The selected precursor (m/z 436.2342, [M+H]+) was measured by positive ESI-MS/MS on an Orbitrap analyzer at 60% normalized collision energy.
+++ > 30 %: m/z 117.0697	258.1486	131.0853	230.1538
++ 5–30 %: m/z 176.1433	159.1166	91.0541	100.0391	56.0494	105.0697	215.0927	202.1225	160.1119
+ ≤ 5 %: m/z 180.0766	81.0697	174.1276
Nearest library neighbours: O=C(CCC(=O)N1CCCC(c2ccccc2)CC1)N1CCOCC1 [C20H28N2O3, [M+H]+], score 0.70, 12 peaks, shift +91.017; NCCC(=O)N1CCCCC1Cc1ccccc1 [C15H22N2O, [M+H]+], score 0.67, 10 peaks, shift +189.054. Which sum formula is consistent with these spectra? C24H29N5O3. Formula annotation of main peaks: 258.1486 C16H20NO2+, 230.1538 C15H20NO+, 176.1433 C12H18N+, 159.1166 C12H15+, 131.0853 C10H11+, 117.0697 C9H9+, 100.0391 C4H6NO2+, 91.0541 C7H7+. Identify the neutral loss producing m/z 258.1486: C8H10N4O. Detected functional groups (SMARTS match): amide; benzene ring; pyridine; piperidine; imidazole. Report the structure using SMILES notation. Cn1c(=O)n(C)c2nc(NC(=O)CCC(=O)N3CCC(C)(c4ccccc4)CC3)ccc21.
